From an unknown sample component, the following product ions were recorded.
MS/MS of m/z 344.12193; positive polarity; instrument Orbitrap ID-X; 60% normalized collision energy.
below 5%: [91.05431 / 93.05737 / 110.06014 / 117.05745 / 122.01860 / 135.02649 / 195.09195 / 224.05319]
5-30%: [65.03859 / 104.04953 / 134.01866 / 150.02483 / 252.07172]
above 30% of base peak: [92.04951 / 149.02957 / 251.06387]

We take [M+H]+, so the intact neutral weighs 344.12193 - 1.0073 = 343.1147 Da.
Formula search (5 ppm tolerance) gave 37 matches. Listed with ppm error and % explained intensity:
C21H17N3S +1.0 ppm, 99%
C8H16F3N9OS -1.2 ppm, 100%
C13H18F5N3S +1.4 ppm, 98%
C11H15F2N9S +2.1 ppm, 99%
C18H18FN3OS -2.4 ppm, 100%
Fragment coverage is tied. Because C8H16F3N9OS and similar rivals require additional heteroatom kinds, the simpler C21H17N3S is chosen (+1.0 ppm; RDBE 15).
Fragments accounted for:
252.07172 C15H12N2S+, loss of C6H6N
251.06387 C15H11N2S+, loss of C6H7N
93.05737 C6H7N+, loss of C15H11N2S
92.04951 C6H6N+, loss of C15H12N2S
Here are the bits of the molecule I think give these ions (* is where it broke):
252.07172 *n1c(-c2ccccc2)csc1=Nc1ccccc1
251.06387 *n1c(-c2ccccc2)csc1=Nc1ccccc1
93.05737 *Cc1cccnc1
92.04951 *Cc1cccnc1
The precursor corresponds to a C21H17N3S species with structure c1ccc(N=c2scc(-c3ccccc3)n2Cc2cccnc2)cc1.
